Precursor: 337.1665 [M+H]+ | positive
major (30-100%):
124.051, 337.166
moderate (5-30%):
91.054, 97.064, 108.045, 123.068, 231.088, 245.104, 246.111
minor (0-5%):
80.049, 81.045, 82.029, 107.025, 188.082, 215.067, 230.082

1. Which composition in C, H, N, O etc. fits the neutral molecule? C19H20N4O2
2. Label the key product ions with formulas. 246.111 C12H14N4O2+; 245.104 C12H13N4O2+; 231.088 C11H11N4O2+; 124.051 C5H6N3O+; 123.068 C5H7N4+; 91.054 C7H7+
3. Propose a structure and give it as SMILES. COc1ccc(N(Cc2ccccc2)C(=O)c2cnn(C)c2N)cc1
4. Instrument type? Bruker timsTOF Pro 2
5. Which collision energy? stepped 20/40/60 eV
6. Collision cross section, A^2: 184.8
